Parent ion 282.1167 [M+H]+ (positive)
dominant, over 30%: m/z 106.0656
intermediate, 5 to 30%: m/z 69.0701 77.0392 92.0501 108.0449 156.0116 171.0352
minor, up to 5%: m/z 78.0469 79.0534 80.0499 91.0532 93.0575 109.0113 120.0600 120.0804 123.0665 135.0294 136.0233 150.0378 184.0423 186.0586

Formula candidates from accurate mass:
C14H19NO3S (+3.1 ppm), C15H12FN5 (+6.2 ppm), C8H20N5O2PS (+6.7 ppm), C9H17F2N5OS (-9.8 ppm); 20 CHNOPSFCl formulas within 10 ppm
Proposed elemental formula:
C14H19NO3S
Fingerprint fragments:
77.0392 = phenyl
What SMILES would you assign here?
CN(C(=O)C1CCCC1)c1ccccc1S(C)(=O)=O
Exam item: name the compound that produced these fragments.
N-(2-methanesulfonylphenyl)-N-methylcyclopentanecarboxamide
Instrument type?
Bruker timsTOF Pro 2
Energy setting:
60 eV
Collision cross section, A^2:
158.2
